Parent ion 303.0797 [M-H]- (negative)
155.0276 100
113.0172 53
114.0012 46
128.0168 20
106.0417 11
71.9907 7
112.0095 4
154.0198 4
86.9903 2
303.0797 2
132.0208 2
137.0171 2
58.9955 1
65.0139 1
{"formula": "C15H16N2O3S", "fragments": "155.0276 C6H7N2OS-; 128.0168 C5H6NOS-; 113.0172 C4H5N2S-; 112.0095 C4H4N2S-; 106.0417 C7H6O-", "smiles": "c1cc(CC(=O)Nc2nc(C)c(C(C)=O)s2)ccc1OC", "instrument": "Orbitrap ID-X", "collision_energy": "45% (normalized)"}
